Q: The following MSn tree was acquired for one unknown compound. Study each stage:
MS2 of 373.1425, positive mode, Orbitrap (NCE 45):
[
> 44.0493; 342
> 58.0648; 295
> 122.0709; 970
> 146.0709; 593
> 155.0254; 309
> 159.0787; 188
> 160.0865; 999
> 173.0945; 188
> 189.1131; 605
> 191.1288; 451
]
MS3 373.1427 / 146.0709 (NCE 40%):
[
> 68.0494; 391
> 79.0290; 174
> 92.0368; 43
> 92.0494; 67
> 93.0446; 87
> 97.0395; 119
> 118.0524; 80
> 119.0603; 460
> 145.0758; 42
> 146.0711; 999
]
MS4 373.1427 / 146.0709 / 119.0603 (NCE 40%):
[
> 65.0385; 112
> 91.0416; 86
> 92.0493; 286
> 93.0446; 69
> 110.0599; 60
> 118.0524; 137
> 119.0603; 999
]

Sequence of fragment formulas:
C19H22ClN4O2+, minus C11H14ClNO2 gives C8H8N3+, minus CHN gives C7H7N2+
Determine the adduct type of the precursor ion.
[M+H]+
Formula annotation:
C19H21ClN4O2
Putative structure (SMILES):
Cc1cc(OCC(=O)N2CC3CN(c4ncccn4)CC3C2)ccc1Cl
